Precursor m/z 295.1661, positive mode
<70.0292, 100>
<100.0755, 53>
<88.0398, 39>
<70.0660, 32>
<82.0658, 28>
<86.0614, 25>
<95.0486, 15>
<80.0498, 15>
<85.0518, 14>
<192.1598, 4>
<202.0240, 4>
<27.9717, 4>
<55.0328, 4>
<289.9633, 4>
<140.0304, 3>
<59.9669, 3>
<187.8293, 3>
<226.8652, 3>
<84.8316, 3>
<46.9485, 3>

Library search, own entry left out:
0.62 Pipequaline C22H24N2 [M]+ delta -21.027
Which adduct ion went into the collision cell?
[M+H]+
Which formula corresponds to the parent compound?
C15H22N2O4
Main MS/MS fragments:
100.0755 C5H10NO+, 88.0398 C3H6NO2+, 70.0292 C3H4NO+
Output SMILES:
c1cccc(OC(C)CNC(=O)N2CCOC(CO)C2)c1
Instrument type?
Bruker timsTOF Pro 2
Energy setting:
60 eV
Collision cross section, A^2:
169.4
